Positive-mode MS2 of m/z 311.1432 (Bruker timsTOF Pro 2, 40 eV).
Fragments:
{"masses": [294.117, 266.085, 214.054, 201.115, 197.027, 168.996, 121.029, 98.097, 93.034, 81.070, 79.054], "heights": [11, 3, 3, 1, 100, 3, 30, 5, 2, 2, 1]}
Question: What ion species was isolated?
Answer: [M+H]+
Question: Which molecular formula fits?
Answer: C15H22N2O3S
Question: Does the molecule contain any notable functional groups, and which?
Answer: amide; secondary amine; benzene ring; pyrrolidine
Question: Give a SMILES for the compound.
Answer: CCS(=O)(=O)c1ccc(C(=O)NC2CCNC2(C)C)cc1
